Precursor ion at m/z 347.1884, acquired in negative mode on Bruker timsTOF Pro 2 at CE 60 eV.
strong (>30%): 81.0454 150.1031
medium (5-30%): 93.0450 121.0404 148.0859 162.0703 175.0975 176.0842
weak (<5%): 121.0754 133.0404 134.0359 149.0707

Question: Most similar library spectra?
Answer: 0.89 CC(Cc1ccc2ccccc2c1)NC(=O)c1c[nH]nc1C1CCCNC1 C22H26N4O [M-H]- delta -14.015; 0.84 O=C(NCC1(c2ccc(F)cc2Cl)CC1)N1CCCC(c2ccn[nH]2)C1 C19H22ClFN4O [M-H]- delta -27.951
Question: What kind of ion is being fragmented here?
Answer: [M-H]-
Question: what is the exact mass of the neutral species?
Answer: 348.1950
Question: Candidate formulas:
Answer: C18H33FOS2 (0.0 ppm), C21H24N4O (+1.9 ppm), C10H24N10O4 (-7.2 ppm), C15H28F4O4 (+9.5 ppm); 34 CHNOPSFCl formulas within 10 ppm
Question: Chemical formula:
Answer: C21H24N4O
Question: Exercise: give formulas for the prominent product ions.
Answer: 176.0842 C9H10N3O-; 175.0975 C9H11N4-; 150.1031 C8H12N3-; 148.0859 C8H10N3-; 134.0359 C6H4N3O-; 121.0404 C6H5N2O-; 93.0450 C5H5N2-; 81.0454 C4H5N2-
Question: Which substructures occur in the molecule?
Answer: amide; secondary amine; benzene ring; piperidine; pyrazole
Question: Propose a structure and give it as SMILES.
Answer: CC(NC(=O)c1c[nH]nc1C1CCCNC1)c1cccc2ccccc12
